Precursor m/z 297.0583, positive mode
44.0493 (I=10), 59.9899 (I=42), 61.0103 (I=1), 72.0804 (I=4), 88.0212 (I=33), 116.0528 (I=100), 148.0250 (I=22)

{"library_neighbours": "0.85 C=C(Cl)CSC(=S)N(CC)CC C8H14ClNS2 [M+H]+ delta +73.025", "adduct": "[M+H]+", "neutral_mass": "296.0509", "formula": "C10H20N2S4", "fragments": "148.0250 C5H10NS2+; 116.0528 C5H10NS+; 88.0212 C3H6NS+", "class": "Organic nitrogen compounds > Organonitrogen compounds > Amines", "name": "disulfiram", "smiles": "CCN(CC)C(=S)SSC(=S)N(CC)CC", "instrument": "Orbitrap ID-X", "collision_energy": "NCE 15/20/60 merged"}
